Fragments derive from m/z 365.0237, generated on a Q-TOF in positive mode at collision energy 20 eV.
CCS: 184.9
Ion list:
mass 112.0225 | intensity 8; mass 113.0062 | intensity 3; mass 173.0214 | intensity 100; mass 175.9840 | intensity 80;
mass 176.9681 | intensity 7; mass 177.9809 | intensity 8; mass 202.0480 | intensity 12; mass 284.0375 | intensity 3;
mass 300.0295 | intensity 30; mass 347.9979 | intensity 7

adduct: [M+H]+
formula: C13H11F3N2O3S2
name: N-[(5-sulfamoylthiophen-2-yl)methyl]-3-(trifluoromethyl)benzamide
smiles: NS(=O)(=O)c1ccc(CNC(=O)c2cccc(C(F)(F)F)c2)s1
